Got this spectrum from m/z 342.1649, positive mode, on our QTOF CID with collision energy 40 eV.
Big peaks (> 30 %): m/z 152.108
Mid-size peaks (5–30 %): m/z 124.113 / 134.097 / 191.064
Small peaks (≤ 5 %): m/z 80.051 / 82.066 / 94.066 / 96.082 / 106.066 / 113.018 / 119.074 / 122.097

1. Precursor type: [M+H]+
2. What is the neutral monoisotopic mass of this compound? 341.1562
3. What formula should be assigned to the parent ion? C19H24N3OS+
4. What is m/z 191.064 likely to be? C10H11N2S+
5. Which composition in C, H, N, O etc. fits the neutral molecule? C19H23N3OS
6. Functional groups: amide; tertiary amine; benzene ring; piperidine; thiazole
7. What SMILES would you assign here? N(C(=O)C1CCN(C2CC2)CC1)c1nc(Cc2ccccc2)cs1
